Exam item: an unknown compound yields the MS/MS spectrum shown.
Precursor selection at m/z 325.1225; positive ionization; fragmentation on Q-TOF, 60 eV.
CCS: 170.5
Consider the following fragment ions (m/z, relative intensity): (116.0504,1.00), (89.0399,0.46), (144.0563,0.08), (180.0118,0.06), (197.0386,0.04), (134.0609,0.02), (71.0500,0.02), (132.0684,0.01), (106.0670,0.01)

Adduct [M+H]+ -> M = 325.1225 - 1.0073 = 324.1152 Da
Got 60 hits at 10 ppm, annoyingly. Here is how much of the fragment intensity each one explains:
C14H18FN4O2P +0.3 ppm, 100%
C13H14F2N6O2 +1.8 ppm, 100%
C15H20N2O4S +2.6 ppm, 100%
C12H19ClF2N4O2 -3.8 ppm, 99%
Equally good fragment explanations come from C15H20N2O4S and C13H14F2N6O2. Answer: C15H20N2O4S, with +2.6 ppm error and RDBE 7.
Top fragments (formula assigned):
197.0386 C8H9N2O2S+, loss of C7H12O2
180.0118 C8H6NO2S+, loss of C7H15NO2
116.0504 C8H6N+, loss of C7H15NO4S
89.0399 C7H5+, loss of C8H16N2O4S
Fragmentation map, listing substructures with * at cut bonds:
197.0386 *NS(=O)(=O)c1cccc(C)c1C#N
180.0118 *S(=O)(=O)c1cccc(C)c1C#N
116.0504 *c1cccc(C)c1C#N
89.0399 *c1cccc(C)c1*
Annotation: C(#N)c1c(C)cccc1S(=O)(=O)NC(C)COC1CCOC1, C15H20N2O4S
